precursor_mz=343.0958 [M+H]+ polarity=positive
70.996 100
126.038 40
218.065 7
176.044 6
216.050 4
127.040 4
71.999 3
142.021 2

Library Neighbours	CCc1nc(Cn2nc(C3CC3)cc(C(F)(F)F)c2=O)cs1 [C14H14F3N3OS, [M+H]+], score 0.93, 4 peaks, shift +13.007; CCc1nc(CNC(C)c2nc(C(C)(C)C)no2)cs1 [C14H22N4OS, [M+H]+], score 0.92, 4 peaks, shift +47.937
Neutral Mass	342.0875
Formula	C13H13F3N6S
Smiles	CCc1nc(CN(C)c2cc(C(F)(F)F)nc3ncnn23)cs1
Instrument	Bruker timsTOF Pro 2
Collision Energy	60 eV
Ccs	171.5
